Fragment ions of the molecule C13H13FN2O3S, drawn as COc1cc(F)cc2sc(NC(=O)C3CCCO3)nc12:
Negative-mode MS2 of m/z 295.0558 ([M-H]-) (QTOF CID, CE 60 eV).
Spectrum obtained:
LARGE (above 30% of base peak): [153.9768,180.9881,208.9826]
SMALL (below 5%): [210.0491]
Collision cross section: 166.3
